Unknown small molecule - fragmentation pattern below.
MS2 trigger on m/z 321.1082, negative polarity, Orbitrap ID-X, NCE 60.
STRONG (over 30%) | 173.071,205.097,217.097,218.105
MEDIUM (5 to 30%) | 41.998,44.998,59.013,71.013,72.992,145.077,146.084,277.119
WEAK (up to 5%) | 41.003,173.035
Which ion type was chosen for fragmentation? [M-H]-
Which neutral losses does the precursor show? CO2 (carbon dioxide) to 277.119
Formula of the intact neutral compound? C15H18N2O6
Proposed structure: COC(=O)N1CCCc2cc(NC(=O)COCC(=O)O)ccc21
Which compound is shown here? (2-{[1-(methoxycarbonyl)-1,2,3,4-tetrahydroquinolin-6-yl]amino}-2-oxoethoxy)acetic acid
